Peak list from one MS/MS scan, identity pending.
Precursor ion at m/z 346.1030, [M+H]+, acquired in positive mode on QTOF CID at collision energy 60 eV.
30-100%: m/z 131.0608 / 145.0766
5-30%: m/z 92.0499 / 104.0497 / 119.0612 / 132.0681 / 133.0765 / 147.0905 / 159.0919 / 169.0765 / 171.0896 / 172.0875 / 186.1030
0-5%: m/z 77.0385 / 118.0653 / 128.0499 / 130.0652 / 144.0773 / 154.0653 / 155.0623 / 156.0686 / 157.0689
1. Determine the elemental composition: C17H16FN3O2S
2. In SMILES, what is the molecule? c1c(F)cccc1S(=O)(=O)Nc1ccccc1-n1nc(C)cc1C
3. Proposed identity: N-[2-(3,5-dimethyl-1H-pyrazol-1-yl)phenyl]-3-fluorobenzene-1-sulfonamide
